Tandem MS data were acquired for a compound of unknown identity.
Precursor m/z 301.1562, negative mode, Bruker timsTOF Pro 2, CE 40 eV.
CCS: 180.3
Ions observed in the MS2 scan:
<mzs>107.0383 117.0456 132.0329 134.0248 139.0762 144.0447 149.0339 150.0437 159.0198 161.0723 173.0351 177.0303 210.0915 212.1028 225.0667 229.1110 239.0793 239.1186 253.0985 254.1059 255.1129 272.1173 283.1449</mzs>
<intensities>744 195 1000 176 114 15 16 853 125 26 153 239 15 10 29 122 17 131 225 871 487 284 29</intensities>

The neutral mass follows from [M-H]- as 301.1562 + 1.0073 = 302.1635 Da.
Within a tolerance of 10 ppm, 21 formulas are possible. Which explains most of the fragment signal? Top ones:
C10H22N8OS -0.8 ppm, 92%
C17H22N2O3 +1.4 ppm, 95%
C12H23ClN6O +4.3 ppm, 90%
C11H23N6O2P +4.9 ppm, 90%
Rather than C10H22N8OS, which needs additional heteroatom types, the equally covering C17H22N2O3 is selected (+1.4 ppm, RDBE 8).
Interpretation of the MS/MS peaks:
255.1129 C15H15N2O2-, loss of ethanol (C2H6O)
254.1059 C15H14N2O2-, loss of C2H7O
150.0437 C7H6N2O2-, loss of C10H15O
132.0329 C7H4N2O-, loss of C10H17O2
107.0383 C6H5NO-, loss of C11H16NO2
Output: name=N-(2-carbamoyl-4-ethoxyphenyl)spiro[2.4]heptane-1-carboxamide; formula=C17H22N2O3; smiles=CCOc1ccc(NC(=O)C2CC23CCCC3)c(C(N)=O)c1
